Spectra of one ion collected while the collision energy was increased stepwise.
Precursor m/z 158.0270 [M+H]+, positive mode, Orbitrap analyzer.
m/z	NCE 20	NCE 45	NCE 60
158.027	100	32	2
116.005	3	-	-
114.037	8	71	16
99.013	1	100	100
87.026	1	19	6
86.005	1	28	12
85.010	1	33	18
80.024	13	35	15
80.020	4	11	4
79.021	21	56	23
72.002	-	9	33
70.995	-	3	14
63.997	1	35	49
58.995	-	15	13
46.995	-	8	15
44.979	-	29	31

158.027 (C6H8NO2S+) rules the low-energy spectrum, and 99.013 (C4H5NS+) rules the high-energy one.
Fragment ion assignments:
114.037 C5H8NS+; 99.013 C4H5NS+
What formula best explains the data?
C6H7NO2S
Please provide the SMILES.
CCc1ncsc1C(=O)O
